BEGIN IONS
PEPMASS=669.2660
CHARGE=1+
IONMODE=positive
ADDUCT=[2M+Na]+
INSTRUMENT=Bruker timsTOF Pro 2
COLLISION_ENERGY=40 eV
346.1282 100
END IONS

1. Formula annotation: C17H17N5O2
2. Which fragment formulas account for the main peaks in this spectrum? 346.1282 C17H17N5NaO2+
